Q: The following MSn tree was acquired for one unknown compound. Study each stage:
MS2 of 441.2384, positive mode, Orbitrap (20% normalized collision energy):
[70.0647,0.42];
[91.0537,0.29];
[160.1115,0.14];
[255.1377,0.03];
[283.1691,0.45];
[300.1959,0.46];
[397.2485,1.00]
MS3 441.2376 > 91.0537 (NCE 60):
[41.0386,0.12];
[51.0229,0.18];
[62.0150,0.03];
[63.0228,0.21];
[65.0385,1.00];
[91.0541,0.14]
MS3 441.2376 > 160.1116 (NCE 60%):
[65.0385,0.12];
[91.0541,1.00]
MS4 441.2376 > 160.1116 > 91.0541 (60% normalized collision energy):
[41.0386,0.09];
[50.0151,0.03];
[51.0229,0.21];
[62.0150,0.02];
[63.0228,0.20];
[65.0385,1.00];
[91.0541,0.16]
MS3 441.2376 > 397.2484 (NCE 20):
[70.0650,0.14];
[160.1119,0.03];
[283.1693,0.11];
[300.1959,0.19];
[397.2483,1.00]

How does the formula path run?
C25H33N2O5+ -(C18H26N2O5)-> C7H7+
C25H33N2O5+ -(C14H19NO5)-> C11H14N+ -(C4H7N)-> C7H7+
C25H33N2O5+ -(CO2)-> C24H33N2O3+
{"adduct": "[M+H]+", "formula": "C25H32N2O5", "name": "BENZYL 2-{[2-(3,4-DIETHOXYPHENYL)ETHYL]CARBAMOYL}PYRROLIDINE-1-CARBOXYLATE", "smiles": "CCOc1ccc(CCNC(=O)C2CCCN2C(=O)OCc2ccccc2)cc1OCC"}
